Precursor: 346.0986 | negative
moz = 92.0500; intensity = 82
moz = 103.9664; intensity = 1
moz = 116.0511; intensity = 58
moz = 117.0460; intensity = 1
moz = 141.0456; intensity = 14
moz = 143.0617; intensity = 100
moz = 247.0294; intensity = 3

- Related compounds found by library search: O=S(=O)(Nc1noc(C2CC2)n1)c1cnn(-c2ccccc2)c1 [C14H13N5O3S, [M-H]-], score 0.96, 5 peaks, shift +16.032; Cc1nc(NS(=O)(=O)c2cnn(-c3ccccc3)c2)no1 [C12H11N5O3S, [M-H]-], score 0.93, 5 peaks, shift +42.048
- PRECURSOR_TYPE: [M-H]-
- Candidate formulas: C15H17N5O3S (+1.9 ppm), C14H19ClF5NO (-4.8 ppm), C22H18ClNO (-5.2 ppm), C10H15F2N9OS (-8.5 ppm); 82 CHNOPSFCl formulas within 10 ppm
- what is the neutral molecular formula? C15H17N5O3S
- Canonical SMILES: CC(C)(C)c1nc(NS(=O)(=O)c2cnn(-c3ccccc3)c2)no1
- Identify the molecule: N-(5-tert-butyl-1,2,4-oxadiazol-3-yl)-1-phenyl-1H-pyrazole-4-sulfonamide
- Instrument: Bruker timsTOF Pro 2
- CE: 60 eV
- CCS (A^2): 186.1
